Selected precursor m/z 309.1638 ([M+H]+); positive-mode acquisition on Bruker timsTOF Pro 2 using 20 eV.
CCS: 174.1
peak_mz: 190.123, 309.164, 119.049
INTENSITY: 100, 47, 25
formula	C16H24N2O2S
fragments	190.123 C12H16NO+; 119.049 C8H7O+
rdbe	6
smiles	Cc1ccc(C(=O)NCC(C)(C)N2CCS(=O)CC2)cc1
name	4-methyl-N-[2-methyl-2-(1-oxo-1lambda4-thiomorpholin-4-yl)propyl]benzamide
